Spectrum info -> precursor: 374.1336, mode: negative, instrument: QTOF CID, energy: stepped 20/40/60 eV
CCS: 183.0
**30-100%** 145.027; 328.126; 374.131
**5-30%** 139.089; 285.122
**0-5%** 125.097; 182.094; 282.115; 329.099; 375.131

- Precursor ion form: [M+HCOO]-
- Annotated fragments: 328.126 C15H17F3N3O2-; 285.122 C14H16F3N2O-; 145.027 C7H4F3-
- Which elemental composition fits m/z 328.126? C15H17F3N3O2-
- Neutral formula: C15H18F3N3O2
- Tentative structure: NC(=O)NCC1CCCCN1C(=O)c1cccc(C(F)(F)F)c1
